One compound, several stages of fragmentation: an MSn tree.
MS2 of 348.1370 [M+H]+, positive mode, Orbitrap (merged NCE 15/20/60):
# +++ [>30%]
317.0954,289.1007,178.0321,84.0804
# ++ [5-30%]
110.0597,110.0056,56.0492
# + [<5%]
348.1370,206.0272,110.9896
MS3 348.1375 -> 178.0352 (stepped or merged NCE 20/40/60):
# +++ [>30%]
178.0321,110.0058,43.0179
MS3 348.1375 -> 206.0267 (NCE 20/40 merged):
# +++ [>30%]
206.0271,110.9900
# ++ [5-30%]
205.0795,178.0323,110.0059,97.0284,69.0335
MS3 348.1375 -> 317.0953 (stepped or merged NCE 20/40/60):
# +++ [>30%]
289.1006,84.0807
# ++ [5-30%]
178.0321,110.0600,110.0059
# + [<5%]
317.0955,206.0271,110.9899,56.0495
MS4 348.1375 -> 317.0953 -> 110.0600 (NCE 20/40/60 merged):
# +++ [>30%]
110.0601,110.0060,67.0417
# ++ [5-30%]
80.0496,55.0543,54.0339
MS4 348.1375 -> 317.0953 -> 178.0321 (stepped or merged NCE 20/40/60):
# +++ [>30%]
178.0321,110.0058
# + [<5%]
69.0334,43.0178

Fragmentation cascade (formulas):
C17H22N3O3S+ -(C7H14N2O)-> C10H8NO2S+
C17H22N3O3S+ -(CH5N)-> C16H17N2O3S+ -(C10H9NO2S)-> C6H8NO+
C17H22N3O3S+ -(CH5N)-> C16H17N2O3S+ -(C7H9NO2)-> C9H8NOS+
Question: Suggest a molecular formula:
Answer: C17H21N3O3S
Question: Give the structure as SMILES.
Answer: CNC(=O)C1CCCCN1C(=O)Cc1nc(-c2ccsc2)oc1C
